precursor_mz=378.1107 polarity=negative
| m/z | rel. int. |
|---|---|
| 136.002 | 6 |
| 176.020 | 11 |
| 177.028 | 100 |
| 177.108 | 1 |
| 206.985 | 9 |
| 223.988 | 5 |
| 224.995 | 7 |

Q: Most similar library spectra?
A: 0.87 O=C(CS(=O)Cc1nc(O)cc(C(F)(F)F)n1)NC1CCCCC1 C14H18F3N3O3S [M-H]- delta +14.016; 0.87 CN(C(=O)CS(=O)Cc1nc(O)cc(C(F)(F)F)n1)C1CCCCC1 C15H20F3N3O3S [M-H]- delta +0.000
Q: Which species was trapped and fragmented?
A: [M-H]-
Q: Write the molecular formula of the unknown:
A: C15H20F3N3O3S
Q: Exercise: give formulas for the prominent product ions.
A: 224.995 C6H4F3N2O2S-; 223.988 C6H3F3N2O2S-; 206.985 C6H2F3N2OS-; 177.028 C6H4F3N2O-
Q: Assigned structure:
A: CC(C(=O)NC1CCCCC1)S(=O)Cc1nc(O)cc(C(F)(F)F)n1
Q: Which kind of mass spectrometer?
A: Bruker timsTOF Pro 2
Q: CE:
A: stepped 20/40/60 eV
Q: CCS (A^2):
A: 182.9
